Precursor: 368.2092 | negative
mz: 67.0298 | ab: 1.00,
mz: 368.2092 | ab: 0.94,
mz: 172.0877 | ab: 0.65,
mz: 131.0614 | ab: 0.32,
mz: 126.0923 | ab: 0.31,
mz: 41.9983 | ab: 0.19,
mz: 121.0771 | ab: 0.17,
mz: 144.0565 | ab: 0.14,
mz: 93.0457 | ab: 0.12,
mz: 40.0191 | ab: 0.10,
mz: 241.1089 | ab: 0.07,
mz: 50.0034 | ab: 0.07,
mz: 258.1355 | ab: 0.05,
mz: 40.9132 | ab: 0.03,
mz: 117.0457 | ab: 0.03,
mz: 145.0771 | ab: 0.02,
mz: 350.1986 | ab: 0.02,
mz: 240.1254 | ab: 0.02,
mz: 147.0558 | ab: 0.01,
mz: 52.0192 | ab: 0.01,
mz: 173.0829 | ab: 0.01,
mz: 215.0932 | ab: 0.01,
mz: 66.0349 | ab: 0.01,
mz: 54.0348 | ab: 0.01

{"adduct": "[M-H]-", "candidate_formulas": "C20H27N5O2 (0.0 ppm), C15H30F3N5S (-2.5 ppm), C15H27F4N5O (+3.5 ppm), C17H33F2NO3S (+4.2 ppm); 17 CHNOPSFCl formulas within 5 ppm", "formula": "C20H27N5O2", "fragments": "172.0877 C10H10N3-, 131.0614 C8H7N2-, 67.0298 C3H3N2-", "diagnostic_ions": "41.9983 = cyanate", "smiles": "CC(CC(=O)NCc1cccnc1-n1ccnc1)NC(=O)C1CCCCC1", "instrument": "Orbitrap ID-X, MSn scans merged into one pseudo-MS2", "collision_energy": "merged NCE 20/30/40/60"}
